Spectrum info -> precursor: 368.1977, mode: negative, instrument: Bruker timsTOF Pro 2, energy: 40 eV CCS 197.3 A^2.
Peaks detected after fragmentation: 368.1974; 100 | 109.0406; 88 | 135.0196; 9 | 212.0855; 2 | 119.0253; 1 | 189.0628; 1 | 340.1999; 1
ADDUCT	[M-H]-
FORMULA	C21H27N3O3
PRECURSOR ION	C21H26N3O3-
FRAGMENTS	135.0196 C6H3N2O2-; 109.0406 C5H5N2O-
SMILES	O=C(Nc1cnccc1O)C1CCCN1C(=O)C12CC3CC(CC(C3)C1)C2
